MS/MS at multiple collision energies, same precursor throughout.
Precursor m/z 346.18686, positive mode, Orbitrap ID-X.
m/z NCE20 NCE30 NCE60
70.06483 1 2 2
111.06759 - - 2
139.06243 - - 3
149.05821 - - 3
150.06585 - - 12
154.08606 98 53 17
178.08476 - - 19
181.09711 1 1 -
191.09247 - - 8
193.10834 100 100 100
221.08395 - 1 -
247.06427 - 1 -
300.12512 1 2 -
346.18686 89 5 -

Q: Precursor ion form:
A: [M+H]+
Q: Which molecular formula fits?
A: C17H23N5O3
Q: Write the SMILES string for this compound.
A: COc1cc(NC(=O)Nc2c(C)nc(N(C)C)nc2C)cc(OC)c1
